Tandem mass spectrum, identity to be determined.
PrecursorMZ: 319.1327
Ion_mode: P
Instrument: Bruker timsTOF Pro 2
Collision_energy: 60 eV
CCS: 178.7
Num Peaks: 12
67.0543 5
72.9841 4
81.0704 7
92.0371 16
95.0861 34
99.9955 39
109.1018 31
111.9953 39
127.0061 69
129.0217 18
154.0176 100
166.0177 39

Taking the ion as [M+H]+, the neutral mass is 319.1327 - 1.0073 = 318.1254 Da.
Mass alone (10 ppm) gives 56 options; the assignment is C16H19ClN4O, error +2.2 ppm, RDBE 9.
Explaining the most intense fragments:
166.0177 C7H5ClN3+, loss of C9H15NO
154.0176 C6H5ClN3+, loss of C10H15NO
109.1018 C8H13+, loss of C8H7ClN4O
95.0861 C7H11+, loss of C9H9ClN4O
81.0704 C6H9+, loss of C10H11ClN4O
67.0543 C5H7+, loss of C11H13ClN4O
Best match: 2-{bicyclo[2.2.1]heptan-2-yl}-N-({6-chloro-[1,2,4]triazolo[4,3-a]pyridin-3-yl}methyl)acetamide (C16H19ClN4O), SMILES O=C(CC1CC2CCC1C2)NCc1nnc2ccc(Cl)cn12
